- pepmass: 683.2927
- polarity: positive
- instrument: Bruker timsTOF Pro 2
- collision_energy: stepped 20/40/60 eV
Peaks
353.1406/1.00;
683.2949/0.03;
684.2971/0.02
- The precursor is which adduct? [2M+Na]+
- What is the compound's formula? C17H22N4OS
- What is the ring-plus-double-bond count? 9
